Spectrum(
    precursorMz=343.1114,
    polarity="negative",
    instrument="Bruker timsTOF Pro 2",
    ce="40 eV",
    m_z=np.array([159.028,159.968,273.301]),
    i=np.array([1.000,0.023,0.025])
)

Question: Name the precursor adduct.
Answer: [M-H]-
Question: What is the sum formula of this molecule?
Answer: C18H20N2O3S
Question: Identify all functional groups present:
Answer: amide, benzene ring, thiophene
Question: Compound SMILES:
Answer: NC(=O)C1(CNC(=O)c2sccc2-c2ccccc2)CCOCC1
Question: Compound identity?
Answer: 4-{[(3-phenylthiophen-2-yl)formamido]methyl}oxane-4-carboxamide
